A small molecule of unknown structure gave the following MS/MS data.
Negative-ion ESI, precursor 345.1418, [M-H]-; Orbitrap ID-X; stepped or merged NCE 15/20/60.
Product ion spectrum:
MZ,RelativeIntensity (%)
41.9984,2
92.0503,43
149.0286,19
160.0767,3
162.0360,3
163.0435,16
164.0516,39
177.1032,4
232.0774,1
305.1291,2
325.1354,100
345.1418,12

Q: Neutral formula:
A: C19H20F2N2O2
Q: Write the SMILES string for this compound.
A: CC(C(=O)NC(C)(C)C(=O)Nc1ccccc1)c1c(F)cccc1F
